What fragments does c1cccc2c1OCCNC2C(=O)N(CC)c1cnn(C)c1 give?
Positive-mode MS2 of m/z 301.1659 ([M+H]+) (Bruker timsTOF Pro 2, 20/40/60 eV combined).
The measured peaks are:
91.0548:4;103.0550:4;121.0655:4;131.0499:6;148.0766:100;154.0982:5;258.1235:6;301.1665:6
CCS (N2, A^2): 165.3
